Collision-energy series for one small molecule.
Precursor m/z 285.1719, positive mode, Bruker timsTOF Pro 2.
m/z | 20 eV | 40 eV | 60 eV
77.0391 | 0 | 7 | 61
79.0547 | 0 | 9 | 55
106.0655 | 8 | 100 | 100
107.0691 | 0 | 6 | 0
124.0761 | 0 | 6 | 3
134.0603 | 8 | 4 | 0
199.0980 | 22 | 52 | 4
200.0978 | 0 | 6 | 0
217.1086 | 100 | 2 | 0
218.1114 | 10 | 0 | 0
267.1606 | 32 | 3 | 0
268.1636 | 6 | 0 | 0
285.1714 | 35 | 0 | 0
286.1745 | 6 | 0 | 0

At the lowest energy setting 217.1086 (C11H13N4O+) is the base peak; at the highest, 106.0655 (C7H8N+) is.
Adduct: [M+H]+
Fragments: 267.1606 C16H19N4+, 217.1086 C11H13N4O+, 199.0980 C11H11N4+, 106.0655 C7H8N+, 77.0391 C6H5+
Formula: C16H20N4O
Name: N-[1-(1-cyclopropylethyl)-1H-pyrazol-4-yl]-4-ethylpyridine-2-carboxamide
Smiles: CCc1ccnc(C(=O)Nc2cnn(C(C)C3CC3)c2)c1
